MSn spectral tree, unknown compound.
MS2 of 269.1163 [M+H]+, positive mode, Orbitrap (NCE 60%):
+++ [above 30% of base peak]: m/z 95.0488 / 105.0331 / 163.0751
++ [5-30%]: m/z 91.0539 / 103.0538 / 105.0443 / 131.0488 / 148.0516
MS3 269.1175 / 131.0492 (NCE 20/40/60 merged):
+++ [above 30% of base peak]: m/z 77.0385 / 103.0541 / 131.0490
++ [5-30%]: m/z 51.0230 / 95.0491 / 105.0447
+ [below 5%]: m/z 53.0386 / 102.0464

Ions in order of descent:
C17H17O3+, minus C8H10O2 gives C9H7O+
What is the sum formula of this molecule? C17H16O3
Candidate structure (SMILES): COc1ccc(C=CC(=O)c2ccccc2)cc1OC
What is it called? 3,4-Dimethoxychalcone
